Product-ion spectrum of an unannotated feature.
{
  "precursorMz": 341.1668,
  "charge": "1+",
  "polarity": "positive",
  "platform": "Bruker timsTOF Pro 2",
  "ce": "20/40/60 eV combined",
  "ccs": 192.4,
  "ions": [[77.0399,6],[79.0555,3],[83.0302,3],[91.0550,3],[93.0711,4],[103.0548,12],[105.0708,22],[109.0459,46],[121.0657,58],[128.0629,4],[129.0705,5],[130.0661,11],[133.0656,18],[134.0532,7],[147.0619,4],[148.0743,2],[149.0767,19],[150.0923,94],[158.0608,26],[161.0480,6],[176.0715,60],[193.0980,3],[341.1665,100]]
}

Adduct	[M+H]+
Neutral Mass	340.1587
Diagnostic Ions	109.0459 = fluorobenzyl
Formula	C20H21FN2O2
Groups	phenol; urea; benzene ring; aryl fluoride
Smiles	O=C(NC1CC(c2cccc(F)c2)C1)N1CCc2ccc(O)cc2C1
